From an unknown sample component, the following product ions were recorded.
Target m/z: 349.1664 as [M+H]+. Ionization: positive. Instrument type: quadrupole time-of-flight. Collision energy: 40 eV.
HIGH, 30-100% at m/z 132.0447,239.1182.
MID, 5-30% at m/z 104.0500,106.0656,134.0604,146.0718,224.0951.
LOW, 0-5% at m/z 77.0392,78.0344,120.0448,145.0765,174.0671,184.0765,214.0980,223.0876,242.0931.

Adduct [M+H]+ -> M = 349.1664 - 1.0073 = 348.1591 Da
62 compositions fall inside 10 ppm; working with C20H20N4O2 (+1.4 ppm; RDBE 13).
How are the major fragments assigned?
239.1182 C15H15N2O+, loss of C5H6N2O
134.0604 C8H8NO+, loss of C12H13N3O
132.0447 C8H6NO+, loss of C12H15N3O
106.0656 C7H8N+, loss of C13H13N3O2
104.0500 C7H6N+, loss of C13H15N3O2
Pretty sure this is CN(C(=O)c1cccc(NCc2noc(C3CC3)n2)c1)c1ccccc1 - formula checks out as C20H20N4O2.
